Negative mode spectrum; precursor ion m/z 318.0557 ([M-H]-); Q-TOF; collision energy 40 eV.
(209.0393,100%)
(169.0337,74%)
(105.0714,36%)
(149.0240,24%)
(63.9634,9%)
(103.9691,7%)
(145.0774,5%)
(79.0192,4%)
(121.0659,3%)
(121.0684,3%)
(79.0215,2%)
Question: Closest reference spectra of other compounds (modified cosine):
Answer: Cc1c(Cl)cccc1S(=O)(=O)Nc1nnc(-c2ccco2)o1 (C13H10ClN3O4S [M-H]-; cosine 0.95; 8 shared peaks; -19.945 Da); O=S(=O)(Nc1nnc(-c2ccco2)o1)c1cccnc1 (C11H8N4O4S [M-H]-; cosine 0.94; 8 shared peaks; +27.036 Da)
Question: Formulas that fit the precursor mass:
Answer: C14H13N3O4S (+0.9 ppm), C22H9NO2 (-1.1 ppm), C11H17ClF3NO2S (+2.9 ppm), C16H14ClNO4 (+5.8 ppm), C9H19FNO6PS (-7.8 ppm); 71 CHNOPSFCl formulas within 10 ppm
Question: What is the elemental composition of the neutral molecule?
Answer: C14H13N3O4S
Question: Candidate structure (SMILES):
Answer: Cc1ccc(C)c(S(=O)(=O)Nc2nnc(-c3ccco3)o2)c1
